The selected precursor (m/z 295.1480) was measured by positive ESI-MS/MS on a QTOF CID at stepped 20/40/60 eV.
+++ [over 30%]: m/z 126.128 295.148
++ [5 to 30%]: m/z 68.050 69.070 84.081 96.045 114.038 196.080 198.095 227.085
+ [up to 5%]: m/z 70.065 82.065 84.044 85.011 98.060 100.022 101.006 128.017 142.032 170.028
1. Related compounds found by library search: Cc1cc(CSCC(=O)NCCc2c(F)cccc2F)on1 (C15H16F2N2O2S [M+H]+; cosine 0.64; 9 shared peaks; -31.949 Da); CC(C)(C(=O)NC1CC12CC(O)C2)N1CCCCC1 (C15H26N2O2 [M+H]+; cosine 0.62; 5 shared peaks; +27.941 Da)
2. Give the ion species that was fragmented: [M+H]+
3. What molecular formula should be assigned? C15H22N2O2S
4. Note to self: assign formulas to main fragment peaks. 198.095 C10H16NOS+, 126.128 C8H16N+, 96.045 C5H6NO+
5. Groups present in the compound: amide; thioether
6. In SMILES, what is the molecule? Cc1cc(CSCC(=O)N(C2CC2)C(C)C2CC2)on1
7. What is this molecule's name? N-cyclopropyl-N-(1-cyclopropylethyl)-2-{[(3-methyl-1,2-oxazol-5-yl)methyl]sulfanyl}acetamide
